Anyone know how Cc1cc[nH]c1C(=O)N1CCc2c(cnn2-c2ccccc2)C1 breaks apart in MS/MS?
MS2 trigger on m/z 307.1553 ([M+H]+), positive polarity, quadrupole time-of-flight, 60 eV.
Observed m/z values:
m/e | 144.082 | 171.092 | 156.070 | 130.066 | 154.066 | 127.055 | 143.073 | 159.093 | 118.066 | 200.119
Int. | 100 | 99 | 72 | 69 | 52 | 32 | 31 | 24 | 19 | 16
